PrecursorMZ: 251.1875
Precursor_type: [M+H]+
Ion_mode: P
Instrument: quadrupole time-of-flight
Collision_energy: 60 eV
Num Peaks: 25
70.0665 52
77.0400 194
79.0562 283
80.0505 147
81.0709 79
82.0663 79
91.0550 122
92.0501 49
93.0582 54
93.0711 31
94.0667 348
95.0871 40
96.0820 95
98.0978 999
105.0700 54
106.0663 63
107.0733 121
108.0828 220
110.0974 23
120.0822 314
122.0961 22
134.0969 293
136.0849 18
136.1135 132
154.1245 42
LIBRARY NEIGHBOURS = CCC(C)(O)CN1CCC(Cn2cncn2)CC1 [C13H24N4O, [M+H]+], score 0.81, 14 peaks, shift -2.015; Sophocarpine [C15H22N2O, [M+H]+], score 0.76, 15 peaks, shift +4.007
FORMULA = C13H22N4O
FRAGMENTS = 134.0969 C9H12N+, 120.0822 C8H10N+, 98.0978 C6H12N+, 94.0667 C6H8N+, 79.0562 C6H7+
SMILES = OC1(CN2CCC(Cn3cncn3)CC2)CCC1
